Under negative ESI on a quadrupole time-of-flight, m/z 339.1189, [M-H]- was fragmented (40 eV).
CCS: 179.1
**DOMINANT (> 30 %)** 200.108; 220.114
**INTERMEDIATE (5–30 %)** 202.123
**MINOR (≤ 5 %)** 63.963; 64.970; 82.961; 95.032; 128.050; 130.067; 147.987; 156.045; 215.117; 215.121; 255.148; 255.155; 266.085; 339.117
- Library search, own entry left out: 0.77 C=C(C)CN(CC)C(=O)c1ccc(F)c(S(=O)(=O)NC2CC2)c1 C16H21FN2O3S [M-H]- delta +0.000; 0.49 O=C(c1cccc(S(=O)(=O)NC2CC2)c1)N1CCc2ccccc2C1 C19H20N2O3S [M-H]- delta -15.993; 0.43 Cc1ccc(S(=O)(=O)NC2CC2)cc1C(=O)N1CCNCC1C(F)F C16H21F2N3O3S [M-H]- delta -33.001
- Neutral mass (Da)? 340.1257
- Possible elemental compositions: C16H18F6O (0.0 ppm), C17H25O3PS (-0.1 ppm), C16H21FN2O3S (+1.4 ppm), C14H26FO4PS (-3.4 ppm), C16H16N6O3 (-6.5 ppm); 71 CHNOPSFCl formulas within 10 ppm
- What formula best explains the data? C16H21FN2O3S
- What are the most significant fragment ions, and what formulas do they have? 220.114 C13H15FNO-; 202.123 C13H16NO-; 200.108 C13H14NO-
- SMILES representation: O=C(c1ccc(F)c(S(=O)(=O)NC2CC2)c1)N1CCCCCC1
